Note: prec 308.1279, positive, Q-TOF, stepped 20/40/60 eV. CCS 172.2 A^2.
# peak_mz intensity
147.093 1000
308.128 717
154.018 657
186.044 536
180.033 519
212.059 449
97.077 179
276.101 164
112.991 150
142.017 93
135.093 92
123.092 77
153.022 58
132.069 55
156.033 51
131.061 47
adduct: [M+H]+
formula: C14H18ClN5O
groups: methoxy; aniline nitrogen; pyrrolidine; imidazole; pyrimidine; aryl chloride
smiles: COC1CC(c2nc(C)c(C)[nH]2)N(c2ncc(Cl)cn2)C1
